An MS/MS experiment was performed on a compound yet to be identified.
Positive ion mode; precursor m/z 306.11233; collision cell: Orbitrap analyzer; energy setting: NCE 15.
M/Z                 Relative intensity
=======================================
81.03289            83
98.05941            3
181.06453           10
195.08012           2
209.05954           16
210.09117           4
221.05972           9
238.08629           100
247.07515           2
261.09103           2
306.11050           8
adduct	[M+H]+
neutral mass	305.1052
precursor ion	C19H16NO3+
fragments	238.08629 C15H12NO2+, 221.05972 C15H9O2+, 209.05954 C14H9O2+, 181.06453 C13H9O+, 81.03289 C5H5O+
formula	C19H15NO3
rdbe	13
groups	amide, benzene ring, furan
smiles	O=C(Cc1coc2ccc3ccccc3c12)NCc1ccco1
